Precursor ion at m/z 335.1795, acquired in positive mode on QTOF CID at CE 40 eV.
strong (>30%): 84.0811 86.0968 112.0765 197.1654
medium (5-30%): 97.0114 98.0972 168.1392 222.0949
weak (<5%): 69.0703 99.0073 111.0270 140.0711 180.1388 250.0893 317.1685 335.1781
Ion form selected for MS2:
[M+H]+
If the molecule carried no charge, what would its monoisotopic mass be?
334.1715
Formula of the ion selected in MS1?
C18H27N2O2S+
Key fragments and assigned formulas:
197.1654 C11H21N2O+, 112.0765 C6H10NO+, 84.0811 C5H10N+
m/z 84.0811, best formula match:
C5H10N+
Identify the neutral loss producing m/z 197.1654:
C7H6OS
Which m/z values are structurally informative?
84.0811 = tetrahydropyridinium (piperidine type)
Predicted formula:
C18H26N2O2S
Total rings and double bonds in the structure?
7
Structural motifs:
amide; piperidine; thiophene
Top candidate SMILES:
O=C(CCc1cccs1)N1CCC(C(=O)N2CCCCC2)CC1
